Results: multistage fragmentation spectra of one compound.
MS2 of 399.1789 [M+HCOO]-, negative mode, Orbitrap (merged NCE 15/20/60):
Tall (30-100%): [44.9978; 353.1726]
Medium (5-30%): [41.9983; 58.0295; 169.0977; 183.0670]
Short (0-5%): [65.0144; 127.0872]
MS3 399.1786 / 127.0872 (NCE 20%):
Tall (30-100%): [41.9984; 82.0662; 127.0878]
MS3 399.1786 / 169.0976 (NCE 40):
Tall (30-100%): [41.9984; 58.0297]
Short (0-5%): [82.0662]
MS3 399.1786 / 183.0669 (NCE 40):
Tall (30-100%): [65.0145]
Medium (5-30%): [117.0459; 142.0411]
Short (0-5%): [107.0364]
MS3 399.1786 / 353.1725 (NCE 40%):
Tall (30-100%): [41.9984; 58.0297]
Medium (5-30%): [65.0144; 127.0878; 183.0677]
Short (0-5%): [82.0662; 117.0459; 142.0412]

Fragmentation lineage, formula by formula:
C19H23N6O4-, minus CH2O2 gives C18H21N6O2-
Question: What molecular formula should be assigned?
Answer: C18H22N6O2
Question: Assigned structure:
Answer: CC(=O)NC(CC(C)C)c1nc(Cc2nncn2-c2ccccc2)no1
